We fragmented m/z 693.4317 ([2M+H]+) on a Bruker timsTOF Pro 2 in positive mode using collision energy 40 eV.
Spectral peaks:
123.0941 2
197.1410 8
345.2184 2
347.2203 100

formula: C17H26N6O2
smiles: Cc1n[nH]c(C2CCOC2CN(C)C(=O)Cc2c(C)nn(C)c2C)n1
